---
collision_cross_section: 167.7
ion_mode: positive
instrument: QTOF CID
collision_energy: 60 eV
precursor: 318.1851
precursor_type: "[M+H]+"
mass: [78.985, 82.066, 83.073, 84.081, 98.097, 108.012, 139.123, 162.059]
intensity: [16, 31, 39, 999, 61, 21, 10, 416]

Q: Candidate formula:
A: C14H27N3O3S
Q: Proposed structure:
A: C1CCCC(C(=O)N2CCCC(CNC)C2)N1S(C)(=O)=O
